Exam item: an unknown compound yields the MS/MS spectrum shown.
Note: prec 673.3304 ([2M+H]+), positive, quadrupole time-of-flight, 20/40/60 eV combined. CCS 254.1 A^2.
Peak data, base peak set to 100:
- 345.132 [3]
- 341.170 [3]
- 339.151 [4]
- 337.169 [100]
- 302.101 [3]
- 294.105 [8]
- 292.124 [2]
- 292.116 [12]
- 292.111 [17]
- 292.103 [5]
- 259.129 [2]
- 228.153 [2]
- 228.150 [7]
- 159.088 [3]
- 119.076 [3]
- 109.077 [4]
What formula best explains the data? C16H24N4O2S. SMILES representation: Cc1ccc(CN(C)C)cc1NS(=O)(=O)c1cnn(C(C)C)c1.
